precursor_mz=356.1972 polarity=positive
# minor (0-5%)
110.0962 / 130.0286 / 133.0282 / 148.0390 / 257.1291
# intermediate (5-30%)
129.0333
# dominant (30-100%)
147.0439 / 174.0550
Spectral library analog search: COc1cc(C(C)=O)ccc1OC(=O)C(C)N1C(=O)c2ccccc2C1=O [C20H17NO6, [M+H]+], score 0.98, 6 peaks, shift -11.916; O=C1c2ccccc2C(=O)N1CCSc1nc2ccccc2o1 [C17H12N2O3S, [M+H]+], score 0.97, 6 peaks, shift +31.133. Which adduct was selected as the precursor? [M+H]+. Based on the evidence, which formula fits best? C20H25N3O3. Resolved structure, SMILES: O=C1c2ccccc2C(=O)N1CCN1CCCC(N2CCCCC2=O)C1. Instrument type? Orbitrap ID-X. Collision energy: NCE 60.
